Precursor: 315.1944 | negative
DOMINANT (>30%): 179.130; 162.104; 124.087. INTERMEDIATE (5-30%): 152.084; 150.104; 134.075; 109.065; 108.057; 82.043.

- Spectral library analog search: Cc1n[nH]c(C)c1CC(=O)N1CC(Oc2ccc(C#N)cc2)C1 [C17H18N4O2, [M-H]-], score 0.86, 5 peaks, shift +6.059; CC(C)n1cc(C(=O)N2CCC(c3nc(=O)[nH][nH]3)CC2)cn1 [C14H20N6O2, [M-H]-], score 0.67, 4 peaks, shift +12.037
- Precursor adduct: [M-H]-
- Which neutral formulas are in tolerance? C16H24N6O (+1.6 ppm), C16H32N2S2 (+3.1 ppm), C14H29N4O2P (-3.6 ppm); 16 CHNOPSFCl formulas within 10 ppm
- Which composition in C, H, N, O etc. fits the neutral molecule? C16H24N6O
- What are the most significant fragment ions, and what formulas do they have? 179.130 C9H15N4-; 162.104 C9H12N3-; 124.087 C6H10N3-
- Which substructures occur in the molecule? amide; pyrazole
- Putative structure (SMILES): C1C(NC(=O)CCc2cnn(C)c2)CCc2nnc(C(C)C)n21
- Instrument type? Bruker timsTOF Pro 2
- CE: 40 eV
- Collision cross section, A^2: 174.8
